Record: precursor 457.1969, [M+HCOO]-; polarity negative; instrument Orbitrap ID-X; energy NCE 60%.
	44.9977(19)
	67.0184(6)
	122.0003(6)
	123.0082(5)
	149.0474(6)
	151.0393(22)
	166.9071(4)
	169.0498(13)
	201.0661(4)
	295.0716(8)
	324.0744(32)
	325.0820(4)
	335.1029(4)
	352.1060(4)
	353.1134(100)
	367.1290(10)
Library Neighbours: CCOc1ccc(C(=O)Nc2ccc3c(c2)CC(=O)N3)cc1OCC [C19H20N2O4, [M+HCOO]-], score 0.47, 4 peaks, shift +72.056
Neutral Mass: 412.1998
Formula: C23H28N2O5
Fragments: 367.1290 C20H19N2O5-; 353.1134 C19H17N2O5-; 67.0184 C4H3O-
Smiles: c1(C(=O)Nc2cccc(N3CCCC3=O)c2)cc(OCC)c(OCC)c(OCC)c1
